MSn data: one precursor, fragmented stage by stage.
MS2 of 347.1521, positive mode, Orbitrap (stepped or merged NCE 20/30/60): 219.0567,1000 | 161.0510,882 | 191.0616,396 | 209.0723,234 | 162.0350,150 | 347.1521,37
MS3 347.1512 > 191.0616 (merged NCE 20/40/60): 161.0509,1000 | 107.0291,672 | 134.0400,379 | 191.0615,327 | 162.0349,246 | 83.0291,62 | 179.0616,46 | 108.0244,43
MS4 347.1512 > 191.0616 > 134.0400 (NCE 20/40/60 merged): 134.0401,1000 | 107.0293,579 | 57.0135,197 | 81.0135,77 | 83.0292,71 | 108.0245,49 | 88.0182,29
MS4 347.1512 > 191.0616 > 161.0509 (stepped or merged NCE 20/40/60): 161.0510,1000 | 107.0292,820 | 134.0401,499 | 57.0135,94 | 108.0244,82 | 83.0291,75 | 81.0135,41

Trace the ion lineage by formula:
C17H20FN4O3+ -(C7H12N2O2)-> C10H8FN2O+ -(C2H3NO)-> C8H5FN+
C17H20FN4O3+ -(C7H12N2O2)-> C10H8FN2O+ -(CH2O)-> C9H6FN2+
1. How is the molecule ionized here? [M+H]+
2. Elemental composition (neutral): C17H19FN4O3
3. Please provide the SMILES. c1(=O)c2cc(C)c(F)cc2ncn1CC(=O)N1CCN(C(C)=O)CC1
